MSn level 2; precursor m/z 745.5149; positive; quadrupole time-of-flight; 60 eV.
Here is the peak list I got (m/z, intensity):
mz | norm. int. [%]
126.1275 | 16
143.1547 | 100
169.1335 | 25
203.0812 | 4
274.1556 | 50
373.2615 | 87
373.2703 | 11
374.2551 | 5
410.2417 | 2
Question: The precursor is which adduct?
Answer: [2M+H]+
Question: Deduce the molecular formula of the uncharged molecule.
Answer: C21H32N4O2
Question: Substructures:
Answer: amide; tertiary amine; urea; benzene ring; piperidine; pyrrolidine
Question: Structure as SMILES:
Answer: CC1CCN(CCNC(=O)NCc2cccc(C(=O)N3CCCC3)c2)CC1
